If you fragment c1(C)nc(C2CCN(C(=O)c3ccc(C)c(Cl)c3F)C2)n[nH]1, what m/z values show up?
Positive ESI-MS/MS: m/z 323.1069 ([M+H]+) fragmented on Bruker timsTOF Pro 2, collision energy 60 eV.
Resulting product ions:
83.030; 5 | 107.030; 37 <C7H4F+> |
108.037; 18 <C7H5F+> | 116.991; 12 |
143.006; 100 <C7H5ClF+> | 171.001; 55 <C8H5ClFO+>
CCS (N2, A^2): 173.1
